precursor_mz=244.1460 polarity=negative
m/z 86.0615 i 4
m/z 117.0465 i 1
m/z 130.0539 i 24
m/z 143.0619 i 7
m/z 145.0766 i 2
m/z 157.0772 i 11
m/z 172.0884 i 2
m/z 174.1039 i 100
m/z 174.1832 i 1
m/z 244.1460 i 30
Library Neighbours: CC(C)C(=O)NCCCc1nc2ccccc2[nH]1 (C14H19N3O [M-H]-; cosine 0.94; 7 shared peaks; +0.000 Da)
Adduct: [M-H]-
Candidate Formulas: C14H19N3O (+1.9 ppm), C11H20FN3O2 (-2.8 ppm), C12H24NO2P (-4.9 ppm), C7H16FN9 (+8.2 ppm); 6 CHNOPSFCl formulas within 10 ppm
Formula: C14H19N3O
Fragments: 174.1039 C10H12N3-, 157.0772 C10H9N2-, 130.0539 C8H6N2-
Rdbe: 7
Groups: amide, benzene ring, imidazole
Smiles: CCCC(=O)NCCCc1nc2ccccc2[nH]1
Instrument: Bruker timsTOF Pro 2
Collision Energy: stepped 20/40/60 eV
Ccs: 158.5
